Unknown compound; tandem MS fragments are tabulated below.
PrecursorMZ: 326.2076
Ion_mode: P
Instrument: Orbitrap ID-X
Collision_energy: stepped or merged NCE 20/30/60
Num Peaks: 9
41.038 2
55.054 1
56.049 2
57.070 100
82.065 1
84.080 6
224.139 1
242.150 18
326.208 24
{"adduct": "[M+H]+", "precursor_ion": "C16H28N3O4+", "diagnostic_ions": "84.080 = tetrahydropyridinium (piperidine type); 57.070 = butyl cation", "formula": "C16H27N3O4", "groups": "amide, imide, methoxy, urea, piperidine", "smiles": "COCCN1C(=O)CN(C2CCN(C(=O)C(C)(C)C)CC2)C1=O"}
